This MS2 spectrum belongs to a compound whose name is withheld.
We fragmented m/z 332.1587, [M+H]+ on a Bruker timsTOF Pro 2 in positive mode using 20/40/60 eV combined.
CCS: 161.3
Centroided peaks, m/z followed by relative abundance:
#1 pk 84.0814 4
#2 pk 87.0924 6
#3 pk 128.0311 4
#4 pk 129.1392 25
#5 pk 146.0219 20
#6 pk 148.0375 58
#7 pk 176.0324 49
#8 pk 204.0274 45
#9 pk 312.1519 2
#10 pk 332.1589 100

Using [M+H]+, the arithmetic 332.1587 - 1.0073 gives 331.1514 Da for M.
We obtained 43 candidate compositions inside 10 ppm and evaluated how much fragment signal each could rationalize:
C10H26FN5O2S2 +0.7 ppm, 100%
C15H20F3N3O2 +2.0 ppm, 100%
C9H22FN5O7 +3.3 ppm, 100%
Peak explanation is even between C15H20F3N3O2 and C9H22FN5O7. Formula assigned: C15H20F3N3O2 (+2.0 ppm, RDBE 6).
Product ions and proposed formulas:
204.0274 C8H5F3NO2+, loss of C7H16N2
176.0324 C7H5F3NO+, loss of C8H16N2O
148.0375 C6H5F3N+, loss of C9H16N2O2
146.0219 C6H3F3N+, loss of C9H18N2O2
129.1392 C7H17N2+, loss of C8H4F3NO2
128.0311 C6H4F2N+, loss of C9H17FN2O2
87.0924 C4H11N2+, loss of C11H10F3NO2
Fragment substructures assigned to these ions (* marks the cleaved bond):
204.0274 *C(=O)Cn1cccc(C(F)(F)F)c1=O
176.0324 *Cn1cccc(C(F)(F)F)c1=O
129.1392 *N1CC(C)C(N(C)C)C1
Our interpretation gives 1-{2-[3-(dimethylamino)-4-methylpyrrolidin-1-yl]-2-oxoethyl}-3-(trifluoromethyl)-1,2-dihydropyridin-2-one (C15H20F3N3O2): N1(C(=O)Cn2cccc(C(F)(F)F)c2=O)CC(C)C(N(C)C)C1
